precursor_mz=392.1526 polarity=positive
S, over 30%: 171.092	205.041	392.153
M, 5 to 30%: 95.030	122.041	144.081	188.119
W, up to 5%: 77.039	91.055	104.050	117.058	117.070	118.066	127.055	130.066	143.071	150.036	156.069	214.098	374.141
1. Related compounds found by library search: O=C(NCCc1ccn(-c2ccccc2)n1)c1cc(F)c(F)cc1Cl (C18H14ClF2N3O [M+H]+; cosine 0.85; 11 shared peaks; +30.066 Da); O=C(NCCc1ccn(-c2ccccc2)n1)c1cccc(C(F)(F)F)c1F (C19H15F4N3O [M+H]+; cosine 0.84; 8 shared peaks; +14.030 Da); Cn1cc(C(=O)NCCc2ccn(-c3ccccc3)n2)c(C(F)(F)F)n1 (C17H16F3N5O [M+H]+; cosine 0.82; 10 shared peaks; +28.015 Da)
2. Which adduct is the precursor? [M+H]+
3. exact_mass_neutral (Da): 391.1445
4. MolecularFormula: C21H18FN5O2
5. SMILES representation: O=C(NCCc1ccn(-c2ccccc2)n1)c1nn(-c2ccc(F)cc2)cc1O
6. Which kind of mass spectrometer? Bruker timsTOF Pro 2
7. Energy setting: stepped 20/40/60 eV
8. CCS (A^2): 196.5
